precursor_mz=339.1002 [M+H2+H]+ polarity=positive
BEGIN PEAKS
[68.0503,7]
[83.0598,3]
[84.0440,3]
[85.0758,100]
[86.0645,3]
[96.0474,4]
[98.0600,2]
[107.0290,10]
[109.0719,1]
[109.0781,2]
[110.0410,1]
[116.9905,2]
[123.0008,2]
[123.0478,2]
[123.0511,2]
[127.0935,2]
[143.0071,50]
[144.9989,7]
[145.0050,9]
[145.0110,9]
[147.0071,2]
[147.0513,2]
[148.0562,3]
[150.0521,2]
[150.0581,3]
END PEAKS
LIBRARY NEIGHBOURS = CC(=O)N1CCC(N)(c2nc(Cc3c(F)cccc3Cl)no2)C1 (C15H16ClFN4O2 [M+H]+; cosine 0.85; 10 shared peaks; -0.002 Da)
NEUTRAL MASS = 336.0755
CANDIDATE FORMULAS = C11H12F4N6S (-2.2 ppm), C13H15F3N2O3S (+5.1 ppm), C18H12N2O5 (+7.9 ppm); 101 CHNOPSFCl formulas within 10 ppm
FORMULA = C13H15F3N2O3S
FRAGMENTS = 85.0758 C4H9N2+; 68.0503 C4H6N+
GROUPS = amide; sulfone; primary amine; benzene ring; piperidine; trifluoromethyl
SMILES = NC1CCCN(C(=O)c2ccc(S(=O)(=O)C(F)(F)F)cc2)C1
INSTRUMENT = Bruker timsTOF Pro 2
COLLISION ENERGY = 60 eV
CCS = 165.0
